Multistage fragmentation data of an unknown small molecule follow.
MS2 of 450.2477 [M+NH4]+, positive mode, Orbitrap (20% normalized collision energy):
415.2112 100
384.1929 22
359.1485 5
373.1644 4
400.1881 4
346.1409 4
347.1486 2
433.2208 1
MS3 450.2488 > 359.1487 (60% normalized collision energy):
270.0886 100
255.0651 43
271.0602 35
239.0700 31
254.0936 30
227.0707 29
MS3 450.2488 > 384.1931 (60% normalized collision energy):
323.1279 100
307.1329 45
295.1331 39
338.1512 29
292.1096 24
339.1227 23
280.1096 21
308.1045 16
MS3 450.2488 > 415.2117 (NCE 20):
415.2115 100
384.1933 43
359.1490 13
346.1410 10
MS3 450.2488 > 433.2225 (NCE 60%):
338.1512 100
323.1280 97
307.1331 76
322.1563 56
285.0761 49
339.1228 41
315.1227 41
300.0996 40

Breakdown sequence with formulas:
C24H36NO7+ -(C4H13NO)-> C20H23O6+
C24H36NO7+ -(CH8NO2)-> C23H28O5+
C24H36NO7+ -(H5NO)-> C24H31O6+
C24H36NO7+ -(H3N)-> C24H33O7+
1. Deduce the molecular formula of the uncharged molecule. C24H32O7
2. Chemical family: Tannins / Hydrolyzable tannins
3. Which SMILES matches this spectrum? COc1cc2c(c(OC)c1OC)-c1c(cc(OC)c(OC)c1OC)CC(C)(O)C(C)C2
4. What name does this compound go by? Schisandrin
5. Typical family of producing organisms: Schisandraceae
